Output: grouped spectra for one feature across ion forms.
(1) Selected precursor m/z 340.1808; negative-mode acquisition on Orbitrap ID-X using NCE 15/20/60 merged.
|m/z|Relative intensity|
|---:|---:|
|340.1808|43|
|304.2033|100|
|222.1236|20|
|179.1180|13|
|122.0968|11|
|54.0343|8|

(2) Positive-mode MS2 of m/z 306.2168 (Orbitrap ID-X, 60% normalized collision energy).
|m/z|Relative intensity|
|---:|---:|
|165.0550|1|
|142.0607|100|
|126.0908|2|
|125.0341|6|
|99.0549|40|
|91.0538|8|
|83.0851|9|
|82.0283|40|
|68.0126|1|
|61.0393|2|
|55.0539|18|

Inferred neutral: 305.2114 from 340.1808 as [M+Cl]-, 305.2095 from 306.2168 as [M+H]+
Question: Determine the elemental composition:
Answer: C17H27N3O2
Question: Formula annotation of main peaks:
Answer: from the [M+H]+ precursor, 142.0607 C5H8N3O2+; 125.0341 C5H5N2O2+; 83.0851 C6H11+; 55.0539 C4H7+
Question: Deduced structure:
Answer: CNc1cc(=O)n(C2CCCCC2)c(=O)n1C1CCCCC1
